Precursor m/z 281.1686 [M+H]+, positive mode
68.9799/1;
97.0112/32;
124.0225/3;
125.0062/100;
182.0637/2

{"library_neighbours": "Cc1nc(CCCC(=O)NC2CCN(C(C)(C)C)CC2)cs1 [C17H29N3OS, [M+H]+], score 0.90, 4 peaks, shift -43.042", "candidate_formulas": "C15H24N2OS (+1.4 ppm), C14H26ClFO2 (+2.8 ppm), C13H29O2PS (-4.5 ppm), C8H21FN8S (+6.9 ppm); 16 CHNOPSFCl formulas within 10 ppm", "formula": "C15H24N2OS", "smiles": "Cc1cc(C(=O)NC(C)CN2CCC(C)CC2)cs1", "instrument": "Bruker timsTOF Pro 2", "collision_energy": "60 eV", "ccs": "169.6"}
